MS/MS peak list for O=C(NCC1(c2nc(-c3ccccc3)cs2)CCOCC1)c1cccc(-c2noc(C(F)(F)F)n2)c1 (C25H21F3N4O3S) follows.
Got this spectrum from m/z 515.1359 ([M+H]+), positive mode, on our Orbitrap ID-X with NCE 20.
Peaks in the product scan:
228.0845	5
240.0841	3
241.0223	5
246.0948	27
258.0949	26
515.1354	100
